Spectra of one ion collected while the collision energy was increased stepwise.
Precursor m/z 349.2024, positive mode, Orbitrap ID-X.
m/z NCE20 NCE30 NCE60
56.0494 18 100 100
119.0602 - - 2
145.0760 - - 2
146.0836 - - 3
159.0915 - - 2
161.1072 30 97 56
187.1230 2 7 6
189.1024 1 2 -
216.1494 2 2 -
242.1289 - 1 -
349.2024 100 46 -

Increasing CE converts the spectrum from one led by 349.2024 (C21H25N4O+) to one led by 56.0494 (C3H6N+).
Adduct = [M+H]+
Fragments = 161.1072 C10H13N2+; 56.0494 C3H6N+
Formula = C21H24N4O
Smiles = Cc1ccc(NC(=O)N2CC(n3c(C(C)C)nc4ccccc43)C2)cc1
